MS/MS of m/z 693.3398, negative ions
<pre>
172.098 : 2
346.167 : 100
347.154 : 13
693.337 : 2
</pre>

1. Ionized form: [2M-H]-
2. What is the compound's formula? C19H25NO5
3. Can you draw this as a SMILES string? O=C(O)CCN(C(=O)CC1CCOc2ccccc21)C1CCOCC1
4. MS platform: Bruker timsTOF Pro 2
5. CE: 20 eV
6. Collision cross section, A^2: 263.1
